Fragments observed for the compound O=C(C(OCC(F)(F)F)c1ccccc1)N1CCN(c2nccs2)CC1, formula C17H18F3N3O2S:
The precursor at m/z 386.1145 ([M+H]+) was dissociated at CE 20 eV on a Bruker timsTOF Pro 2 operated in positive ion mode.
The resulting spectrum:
286.1014 999
258.1064 999
386.1148 768
168.0597 192
127.0330 38
154.0439 26
153.0489 23
